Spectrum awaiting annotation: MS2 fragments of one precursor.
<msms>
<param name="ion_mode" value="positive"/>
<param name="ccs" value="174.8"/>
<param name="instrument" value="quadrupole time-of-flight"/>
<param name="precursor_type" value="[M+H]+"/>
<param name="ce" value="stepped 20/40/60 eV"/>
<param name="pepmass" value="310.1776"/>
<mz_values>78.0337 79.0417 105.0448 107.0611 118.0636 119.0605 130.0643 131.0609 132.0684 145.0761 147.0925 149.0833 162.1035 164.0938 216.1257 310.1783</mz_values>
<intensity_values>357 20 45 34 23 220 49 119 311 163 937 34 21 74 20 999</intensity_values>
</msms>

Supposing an [M+H]+ ion, M works out to 310.1776 - 1.0073 = 309.1703 Da.
21 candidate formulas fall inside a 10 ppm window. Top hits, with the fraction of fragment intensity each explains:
C16H19N7 +0.4 ppm, 99%
C13H20FN7O -3.3 ppm, 99%
C15H23N3O4 +4.7 ppm, 100%
C15H24ClN5 -5.5 ppm, 98%
Rather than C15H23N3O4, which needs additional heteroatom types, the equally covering C16H19N7 is selected (+0.4 ppm, RDBE 11).
Interpreting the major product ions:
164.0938 C7H10N5+, loss of C9H10N2
147.0925 C9H11N2+, loss of C7H9N5
145.0761 C9H9N2+, loss of C7H11N5
132.0684 C8H8N2+, loss of C8H12N5
131.0609 C8H7N2+, loss of C8H13N5
119.0605 C7H7N2+, loss of C9H13N5
78.0337 C5H4N+, loss of C11H16N6
Candidate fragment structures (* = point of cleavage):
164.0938 *Nc1cc(CC)nc2ncnn12
147.0925 *C1CCN(c2ccccn2)C1
145.0761 *C1CCN(c2ccccn2)C1
132.0684 *CCN(C*)c1ccccn1
Result: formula C16H19N7, SMILES CCc1cc(NC2CCN(c3ccccn3)C2)n2ncnc2n1
